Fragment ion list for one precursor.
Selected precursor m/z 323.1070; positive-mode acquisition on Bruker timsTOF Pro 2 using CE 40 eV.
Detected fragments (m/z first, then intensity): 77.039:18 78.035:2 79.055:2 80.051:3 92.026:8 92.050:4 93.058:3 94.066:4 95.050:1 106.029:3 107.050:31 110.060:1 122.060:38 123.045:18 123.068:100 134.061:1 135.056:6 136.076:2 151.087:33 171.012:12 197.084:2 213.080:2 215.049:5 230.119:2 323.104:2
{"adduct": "[M+H]+", "neutral_mass": "322.0987", "precursor_ion": "C15H19N2O4S+", "fragments": "151.087 C8H11N2O+, 123.068 C7H9NO+, 122.060 C7H8NO+", "diagnostic_ions": "77.039 = phenyl", "formula": "C15H18N2O4S", "rdbe": "8", "groups": "methoxy, sulfonamide, benzene ring, pyridine", "smiles": "COc1ccc(S(=O)(=O)N(C)Cc2cc(OC)ccn2)cc1"}
